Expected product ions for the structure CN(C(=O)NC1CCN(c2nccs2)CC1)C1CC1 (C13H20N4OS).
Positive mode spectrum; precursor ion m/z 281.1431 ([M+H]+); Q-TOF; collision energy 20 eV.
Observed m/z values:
72.081	5	C4H10N+
98.061	4	C5H8NO+
167.064	5	C8H11N2S+
210.070	100	C9H12N3OS+
212.067	6
281.144	23	C13H21N4OS+
Collision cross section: 164.2
